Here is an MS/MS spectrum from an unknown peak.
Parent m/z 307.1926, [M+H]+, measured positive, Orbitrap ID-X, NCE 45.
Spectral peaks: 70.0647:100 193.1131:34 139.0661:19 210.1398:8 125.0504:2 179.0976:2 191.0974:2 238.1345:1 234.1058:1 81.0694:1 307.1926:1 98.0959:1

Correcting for [M+H]+, the parent compound comes out at 307.1926 - 1.0073 = 306.1853 Da.
Of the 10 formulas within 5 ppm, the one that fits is C16H23FN4O (-0.9 ppm, RDBE 7).
Peak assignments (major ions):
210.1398 C11H17FN3+, loss of C5H7NO
193.1131 C11H14FN2+, loss of C5H10N2O
139.0661 C7H8FN2+, loss of C9H16N2O
70.0647 C4H8N+, loss of C12H16FN3O; pyrrolinium (proline/pyrrolidine immonium)
Explained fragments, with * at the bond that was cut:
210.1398 *NCC1CCCN(c2ccc(F)cn2)C1
193.1131 *CC1CCCN(c2ccc(F)cn2)C1
70.0647 *C1CCCN1
Output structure c1nc(N2CCCC(CNC(=O)C3CCCN3)C2)ccc1F, formula C16H23FN4O.
